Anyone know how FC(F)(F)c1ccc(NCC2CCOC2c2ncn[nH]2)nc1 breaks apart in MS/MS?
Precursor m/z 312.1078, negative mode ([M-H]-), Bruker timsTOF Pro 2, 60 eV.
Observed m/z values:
abundant at m/z 94.010	108.057 [C5H6N3-]	114.016	161.034 [C6H4F3N2-].
less abundant at m/z 96.021 [C3H2N3O-]	120.056 [C6H6N3-]	141.027 [C6H3F2N2-].
low abundance at m/z 74.004 [C5N-]	107.049	118.041 [C6H4N3-]	121.020 [C6H2FN2-].
